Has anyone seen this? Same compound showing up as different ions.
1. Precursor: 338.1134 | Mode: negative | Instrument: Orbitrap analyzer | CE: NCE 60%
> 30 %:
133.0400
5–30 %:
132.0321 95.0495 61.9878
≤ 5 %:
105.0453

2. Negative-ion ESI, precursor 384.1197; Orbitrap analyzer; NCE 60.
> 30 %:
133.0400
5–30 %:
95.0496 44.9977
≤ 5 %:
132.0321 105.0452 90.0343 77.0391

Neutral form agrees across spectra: 339.1207 from 338.1134 as [M-H]-; 339.1215 from 384.1197 as [M+HCOO]-.
- Best-fit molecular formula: C18H17N3O4
- Annotate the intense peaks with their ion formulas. from the [M+HCOO]- precursor, 95.0496 C6H7O-, 44.9977 CHO2-
- SMILES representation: COC(=O)c1ccc(C(=O)NCCn2cc(-c3ccco3)cn2)cc1
